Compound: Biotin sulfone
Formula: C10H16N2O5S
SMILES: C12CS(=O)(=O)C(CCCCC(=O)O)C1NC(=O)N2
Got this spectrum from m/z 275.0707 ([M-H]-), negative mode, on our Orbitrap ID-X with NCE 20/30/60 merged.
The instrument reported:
(168.102) 1000 "C9H14NO2-";
(150.092) 900 "C9H12NO-";
(275.070) 818 "C10H15N2O5S-";
(232.064) 632 "C9H14NO4S-";
(63.962) 558 "O2S-";
(41.998) 376 "CNO-";
(211.108) 339 "C10H15N2O3-";
(214.053) 227 "C9H12NO3S-";
(115.076) 219 "C6H11O2-";
(188.074) 215 "C8H14NO2S-";
(194.081) 200 "C10H12NO3-";
(171.048) 94 "C8H11O2S-"
